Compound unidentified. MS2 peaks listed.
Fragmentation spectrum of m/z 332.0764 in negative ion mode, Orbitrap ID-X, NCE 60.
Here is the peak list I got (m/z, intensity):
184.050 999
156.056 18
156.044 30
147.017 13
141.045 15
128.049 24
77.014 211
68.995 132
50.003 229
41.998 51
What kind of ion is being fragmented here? [M-H]-. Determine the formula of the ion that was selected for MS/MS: C15H9F3N5O-. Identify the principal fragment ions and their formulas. 41.998 CNO-. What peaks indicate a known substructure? 41.998 = cyanate. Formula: C15H10F3N5O. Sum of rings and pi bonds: 12. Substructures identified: amide, benzene ring, pyrazole, pyrimidine, trifluoromethyl. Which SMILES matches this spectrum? O=C(Nc1ccc(-c2ccn[nH]2)cc1)c1nccc(C(F)(F)F)n1.
